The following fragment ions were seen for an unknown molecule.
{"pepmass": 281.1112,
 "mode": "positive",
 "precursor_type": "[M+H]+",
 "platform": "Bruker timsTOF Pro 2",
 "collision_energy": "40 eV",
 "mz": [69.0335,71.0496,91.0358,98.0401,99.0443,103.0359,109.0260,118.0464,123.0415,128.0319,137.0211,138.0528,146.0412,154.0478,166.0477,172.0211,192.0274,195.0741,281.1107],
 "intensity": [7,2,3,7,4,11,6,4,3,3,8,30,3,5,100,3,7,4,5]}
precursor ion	C11H16F3N2O3+
formula	C11H15F3N2O3
rdbe	4
groups	amide, pyrrolidine, trifluoromethyl
smiles	C1(C(F)(F)F)CN(C(=O)C2(C)COC2)CC1C(N)=O
